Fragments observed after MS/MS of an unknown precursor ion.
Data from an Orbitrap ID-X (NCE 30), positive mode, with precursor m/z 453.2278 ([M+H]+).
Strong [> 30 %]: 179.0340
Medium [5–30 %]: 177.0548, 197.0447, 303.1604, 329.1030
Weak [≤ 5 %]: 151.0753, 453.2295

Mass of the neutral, [M+H]+ basis: 453.2278 - 1.0073 = 452.2205 Da
Filtering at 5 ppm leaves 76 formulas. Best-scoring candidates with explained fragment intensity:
C20H32N6O4S -0.1 ppm, 100%
C24H33FO7 -1.1 ppm, 100%
C27H32O6 +1.4 ppm, 100%
Equal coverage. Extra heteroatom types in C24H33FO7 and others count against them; C27H32O6 stands (+1.4 ppm, RDBE 12).
So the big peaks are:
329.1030 C18H17O6+, loss of C9H16
303.1604 C18H23O4+, loss of C9H10O2
179.0340 C9H7O4+, loss of C18H26O2
177.0548 C10H9O3+, loss of C17H24O3
151.0753 C9H11O2+, loss of C18H22O4
Fragment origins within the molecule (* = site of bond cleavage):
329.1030 *Cc1c(O)cc(OC)c2c1OC(c1ccc(O)cc1OC)CC2=O
303.1604 *Oc1c(CC(CC=C(C)C)C(=C)C)c(O)cc(OC)c1C(*)=O
177.0548 *C(=O)CC(*)c1ccc(O)cc1OC
151.0753 *CC(*)c1ccc(O)cc1OC
The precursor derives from (2S)-2'-methoxykurarinone (C27H32O6), SMILES C=C(C)C(CC=C(C)C)Cc1c(O)cc(OC)c2c1OC(c1ccc(O)cc1OC)CC2=O.
Identify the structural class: Flavonoids / Flavans
